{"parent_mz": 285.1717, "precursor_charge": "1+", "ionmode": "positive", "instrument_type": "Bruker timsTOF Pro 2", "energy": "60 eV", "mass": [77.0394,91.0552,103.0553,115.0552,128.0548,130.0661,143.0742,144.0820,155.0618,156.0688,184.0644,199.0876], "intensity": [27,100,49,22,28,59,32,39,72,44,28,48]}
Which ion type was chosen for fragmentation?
[M+H]+
So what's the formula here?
C16H20N4O
Structure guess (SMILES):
Cc1ccccc1-n1ncc(C(=O)N2CCC(N)C2)c1C
